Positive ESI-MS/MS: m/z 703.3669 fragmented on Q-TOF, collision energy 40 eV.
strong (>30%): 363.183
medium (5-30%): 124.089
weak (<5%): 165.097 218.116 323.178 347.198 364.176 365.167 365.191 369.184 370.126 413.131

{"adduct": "[2M+Na]+", "formula": "C19H24N4O2", "groups": "amide, benzene ring, pyrazole", "smiles": "Cc1ccccc1C(=O)NC(C(=O)N1CCc2[nH]ncc2C1)C(C)C", "name": "2-methyl-N-(3-methyl-1-oxo-1-{1H,4H,5H,6H,7H-pyrazolo[4,3-c]pyridin-5-yl}butan-2-yl)benzamide"}
